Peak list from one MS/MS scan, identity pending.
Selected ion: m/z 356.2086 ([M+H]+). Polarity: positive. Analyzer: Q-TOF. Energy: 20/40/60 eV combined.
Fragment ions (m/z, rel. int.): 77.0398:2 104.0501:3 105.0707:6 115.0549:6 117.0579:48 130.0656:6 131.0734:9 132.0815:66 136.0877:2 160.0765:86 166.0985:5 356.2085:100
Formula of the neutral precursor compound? C19H25N5O2
What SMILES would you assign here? Cc1n[nH]c(C2CCOC2CN(C)C(=O)c2ccc(C3CC3)nc2C)n1
